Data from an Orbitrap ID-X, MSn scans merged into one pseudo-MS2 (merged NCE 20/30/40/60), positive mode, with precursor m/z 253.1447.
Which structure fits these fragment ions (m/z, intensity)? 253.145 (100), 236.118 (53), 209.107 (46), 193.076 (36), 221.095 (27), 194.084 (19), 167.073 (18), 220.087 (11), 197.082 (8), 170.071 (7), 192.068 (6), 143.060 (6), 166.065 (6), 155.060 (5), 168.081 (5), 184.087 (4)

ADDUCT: [M+H]+
NEUTRAL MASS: 252.1375
PRECURSOR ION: C15H17N4+
FRAGMENTS: 236.118 C15H14N3+, 221.095 C14H11N3+, 220.087 C14H10N3+, 209.107 C14H13N2+, 197.082 C11H9N4+, 194.084 C13H10N2+, 193.076 C13H9N2+, 167.073 C12H9N+
NEUTRAL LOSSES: H3N (ammonia) to 236.118
FORMULA: C15H16N4
RDBE: 10
GROUPS: aniline nitrogen, nitrile, benzene ring, pyrrolidine, pyrazole
SMILES: CC1CCN(c2cccc(-n3cccn3)c2C#N)C1
